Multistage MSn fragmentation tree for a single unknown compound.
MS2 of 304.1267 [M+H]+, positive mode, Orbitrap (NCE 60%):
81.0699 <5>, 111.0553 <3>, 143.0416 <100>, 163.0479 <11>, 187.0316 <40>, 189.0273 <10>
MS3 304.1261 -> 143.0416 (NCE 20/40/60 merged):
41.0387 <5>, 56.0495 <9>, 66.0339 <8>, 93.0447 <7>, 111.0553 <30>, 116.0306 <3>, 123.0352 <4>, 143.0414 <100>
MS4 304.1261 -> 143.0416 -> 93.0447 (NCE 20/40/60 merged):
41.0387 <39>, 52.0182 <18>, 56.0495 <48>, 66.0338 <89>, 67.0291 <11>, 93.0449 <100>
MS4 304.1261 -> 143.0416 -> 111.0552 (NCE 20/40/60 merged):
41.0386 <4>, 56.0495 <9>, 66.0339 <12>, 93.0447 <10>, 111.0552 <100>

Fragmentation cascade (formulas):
C13H17F3N3O2+ -(C7H12FNO2)-> C6H5F2N2+ -(CF2)-> C5H5N2+
Q: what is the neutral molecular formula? C13H16F3N3O2
Structure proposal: O=C(Nc1ccc(C(F)(F)F)nc1)NC1(CO)CCCC1
